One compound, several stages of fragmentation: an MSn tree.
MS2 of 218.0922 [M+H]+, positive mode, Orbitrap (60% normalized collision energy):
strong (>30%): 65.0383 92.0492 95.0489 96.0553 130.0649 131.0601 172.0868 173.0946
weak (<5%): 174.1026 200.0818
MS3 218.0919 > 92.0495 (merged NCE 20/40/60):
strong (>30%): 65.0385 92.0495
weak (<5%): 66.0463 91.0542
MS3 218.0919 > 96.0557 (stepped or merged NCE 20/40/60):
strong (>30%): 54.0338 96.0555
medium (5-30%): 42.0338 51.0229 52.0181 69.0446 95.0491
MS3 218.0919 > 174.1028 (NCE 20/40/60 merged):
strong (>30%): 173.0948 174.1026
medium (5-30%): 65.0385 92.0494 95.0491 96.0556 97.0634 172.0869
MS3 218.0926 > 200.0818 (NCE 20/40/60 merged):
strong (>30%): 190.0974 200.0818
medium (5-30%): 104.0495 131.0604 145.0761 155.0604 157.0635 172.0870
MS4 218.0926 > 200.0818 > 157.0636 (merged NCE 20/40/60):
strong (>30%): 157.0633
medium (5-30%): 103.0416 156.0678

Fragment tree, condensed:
C11H12N3O2+ -(C5H6N2O2)-> C6H6N+
C11H12N3O2+ -(C7H6O2)-> C4H6N3+
C11H12N3O2+ -(CO2)-> C10H12N3+
C11H12N3O2+ -(H2O)-> C11H10N3O+ -(C2H3O)-> C9H7N3+
1. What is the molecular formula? C11H11N3O2
2. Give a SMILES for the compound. N(c1ccc(C(=O)O)cc1)c1ccn(C)n1
